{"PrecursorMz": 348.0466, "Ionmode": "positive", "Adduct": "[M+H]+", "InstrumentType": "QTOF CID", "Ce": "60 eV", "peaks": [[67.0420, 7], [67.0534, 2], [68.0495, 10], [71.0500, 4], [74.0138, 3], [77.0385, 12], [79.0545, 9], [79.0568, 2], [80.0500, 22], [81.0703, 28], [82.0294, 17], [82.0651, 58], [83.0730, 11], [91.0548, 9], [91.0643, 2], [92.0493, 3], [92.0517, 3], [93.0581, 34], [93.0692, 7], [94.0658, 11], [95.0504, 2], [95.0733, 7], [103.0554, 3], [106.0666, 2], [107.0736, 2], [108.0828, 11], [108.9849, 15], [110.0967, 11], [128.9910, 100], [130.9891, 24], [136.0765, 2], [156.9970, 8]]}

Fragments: 128.9910 C6H3ClF+, 82.0651 C5H8N+, 81.0703 C6H9+
Formula: C14H15ClFNO4S
Rdbe: 7
Smiles: O=C(O)C1CC12CCN(S(=O)(=O)c1cc(F)ccc1Cl)CC2
Name: 6-(2-chloro-5-fluorobenzenesulfonyl)-6-azaspiro[2.5]octane-1-carboxylic acid
